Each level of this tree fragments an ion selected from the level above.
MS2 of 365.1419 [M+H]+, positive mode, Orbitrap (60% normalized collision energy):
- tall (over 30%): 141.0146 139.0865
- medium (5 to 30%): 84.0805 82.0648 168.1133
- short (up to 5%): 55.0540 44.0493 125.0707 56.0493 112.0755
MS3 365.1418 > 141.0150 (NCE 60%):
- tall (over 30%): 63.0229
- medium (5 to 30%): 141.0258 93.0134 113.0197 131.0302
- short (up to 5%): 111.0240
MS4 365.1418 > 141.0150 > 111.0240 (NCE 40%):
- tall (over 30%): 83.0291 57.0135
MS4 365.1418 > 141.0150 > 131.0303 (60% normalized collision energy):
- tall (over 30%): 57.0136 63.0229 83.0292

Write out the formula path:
C17H19F2N4O3+ -(C10H16N4O2)-> C7H3F2O+
1. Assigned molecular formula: C17H18F2N4O3
2. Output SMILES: Cc1noc(C2CCCN(C(=O)CNC(=O)c3ccc(F)c(F)c3)C2)n1
